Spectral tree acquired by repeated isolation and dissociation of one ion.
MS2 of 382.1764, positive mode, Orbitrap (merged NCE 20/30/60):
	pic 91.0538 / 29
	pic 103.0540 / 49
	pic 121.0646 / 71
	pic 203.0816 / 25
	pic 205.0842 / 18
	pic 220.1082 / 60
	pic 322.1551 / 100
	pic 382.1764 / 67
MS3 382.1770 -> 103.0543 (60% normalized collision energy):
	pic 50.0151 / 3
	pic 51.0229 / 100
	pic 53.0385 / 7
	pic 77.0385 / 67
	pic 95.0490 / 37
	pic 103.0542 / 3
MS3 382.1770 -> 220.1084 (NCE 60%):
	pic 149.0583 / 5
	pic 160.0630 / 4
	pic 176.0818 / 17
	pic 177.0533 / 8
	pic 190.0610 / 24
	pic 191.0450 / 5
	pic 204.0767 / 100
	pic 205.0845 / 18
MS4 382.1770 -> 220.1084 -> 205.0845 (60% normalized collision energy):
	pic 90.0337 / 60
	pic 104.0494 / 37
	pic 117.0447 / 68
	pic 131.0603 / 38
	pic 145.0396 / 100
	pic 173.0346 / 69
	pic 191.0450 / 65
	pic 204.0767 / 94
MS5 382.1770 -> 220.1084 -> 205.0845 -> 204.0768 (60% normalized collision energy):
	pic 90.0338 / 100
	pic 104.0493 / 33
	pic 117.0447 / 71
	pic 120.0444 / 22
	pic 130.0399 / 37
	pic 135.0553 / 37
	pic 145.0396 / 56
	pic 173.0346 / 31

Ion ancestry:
C21H24N3O4+ -(C13H17N3O4)-> C8H7+
C21H24N3O4+ -(C10H10O2)-> C11H14N3O2+ -(CH3)-> C10H11N3O2+ -(H)-> C10H10N3O2+
What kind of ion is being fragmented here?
[M+H]+
Molecular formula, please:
C21H23N3O4
Structure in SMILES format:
Cc1noc2nc(C(C)C)cc(C(=O)NC(Cc3ccccc3)C(=O)OC)c12
Give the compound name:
EiM08-20111
